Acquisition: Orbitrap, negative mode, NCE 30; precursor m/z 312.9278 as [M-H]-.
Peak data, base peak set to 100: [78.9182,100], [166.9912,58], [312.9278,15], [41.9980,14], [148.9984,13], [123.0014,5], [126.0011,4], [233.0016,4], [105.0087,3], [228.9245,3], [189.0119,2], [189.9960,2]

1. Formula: C10H7BrN2O3S
2. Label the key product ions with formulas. 166.9912 C6H3N2O2S-, 78.9182 Br-, 41.9980 CNO-
3. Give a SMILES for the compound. O=C(NNC(=O)c1cccs1)c1ccc(Br)o1
